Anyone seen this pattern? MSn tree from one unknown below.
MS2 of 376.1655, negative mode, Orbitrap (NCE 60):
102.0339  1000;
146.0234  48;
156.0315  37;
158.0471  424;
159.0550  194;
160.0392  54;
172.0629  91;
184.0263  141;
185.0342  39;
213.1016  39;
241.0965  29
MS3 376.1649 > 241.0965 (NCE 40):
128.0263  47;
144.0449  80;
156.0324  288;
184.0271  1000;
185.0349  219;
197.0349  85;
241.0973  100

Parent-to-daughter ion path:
C22H22N3O3- -(C8H9NO)-> C14H13N2O2-
{"adduct": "[M-H]-", "formula": "C22H23N3O3", "name": "EiM08-38448", "smiles": "CC(C)Cn1nc(CC(=O)NCC(=O)c2ccccc2)c2ccccc2c1=O"}
